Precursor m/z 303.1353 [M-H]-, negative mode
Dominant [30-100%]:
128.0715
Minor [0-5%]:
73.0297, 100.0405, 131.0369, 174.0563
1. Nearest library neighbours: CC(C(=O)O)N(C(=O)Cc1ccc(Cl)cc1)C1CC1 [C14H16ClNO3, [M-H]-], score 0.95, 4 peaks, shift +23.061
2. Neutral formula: C16H20N2O4
3. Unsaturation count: 8
4. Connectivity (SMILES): CC(=O)Nc1ccc(CC(=O)N(C2CC2)C(C)C(=O)O)cc1
5. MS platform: Bruker timsTOF Pro 2
6. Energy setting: stepped 20/40/60 eV
7. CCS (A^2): 177.8
